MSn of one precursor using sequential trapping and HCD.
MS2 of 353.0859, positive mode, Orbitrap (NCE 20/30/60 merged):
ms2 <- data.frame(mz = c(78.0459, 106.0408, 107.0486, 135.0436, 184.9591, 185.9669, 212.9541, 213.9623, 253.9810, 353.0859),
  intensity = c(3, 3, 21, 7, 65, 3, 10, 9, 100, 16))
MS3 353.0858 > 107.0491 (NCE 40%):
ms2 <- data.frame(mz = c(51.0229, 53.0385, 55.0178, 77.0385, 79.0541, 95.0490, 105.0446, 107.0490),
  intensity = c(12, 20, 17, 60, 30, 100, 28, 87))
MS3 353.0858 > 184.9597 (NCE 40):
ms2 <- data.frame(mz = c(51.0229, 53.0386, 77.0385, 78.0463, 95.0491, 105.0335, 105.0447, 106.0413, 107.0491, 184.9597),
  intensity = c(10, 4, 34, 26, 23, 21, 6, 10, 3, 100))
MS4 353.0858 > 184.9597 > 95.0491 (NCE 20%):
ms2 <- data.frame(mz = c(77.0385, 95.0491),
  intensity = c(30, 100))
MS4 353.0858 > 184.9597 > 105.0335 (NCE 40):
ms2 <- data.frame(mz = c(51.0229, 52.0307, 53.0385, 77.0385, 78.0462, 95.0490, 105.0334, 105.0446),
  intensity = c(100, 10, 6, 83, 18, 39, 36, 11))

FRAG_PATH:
C16H22BrN2O2+ -(C9H16N2O)-> C7H6BrO+
{"adduct": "[M+H]+", "formula": "C16H21BrN2O2", "name": "{2-bromo-4-[(cyclohexylamino)methyl]-6-methoxyphenoxy}acetonitrile", "smiles": "C1CCCCC1NCc1cc(Br)c(OCC#N)c(OC)c1"}
